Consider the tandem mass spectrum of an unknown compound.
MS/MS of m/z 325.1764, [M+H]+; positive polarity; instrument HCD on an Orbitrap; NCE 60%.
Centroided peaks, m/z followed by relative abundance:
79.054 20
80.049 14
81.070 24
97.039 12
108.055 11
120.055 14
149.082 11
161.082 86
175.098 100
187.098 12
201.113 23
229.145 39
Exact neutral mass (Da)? 324.1699. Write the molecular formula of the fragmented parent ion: C17H21N6O+. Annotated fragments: 229.145 C13H17N4+; 175.098 C9H11N4+; 161.082 C8H9N4+. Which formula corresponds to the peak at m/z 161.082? C8H9N4+. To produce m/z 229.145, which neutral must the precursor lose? C4H4N2O. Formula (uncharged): C17H20N6O. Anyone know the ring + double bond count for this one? 11. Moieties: aniline nitrogen; piperidine; pyrazole; pyrimidine. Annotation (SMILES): Cc1cc(N2CCCC(COc3ncccn3)C2)n2nccc2n1.
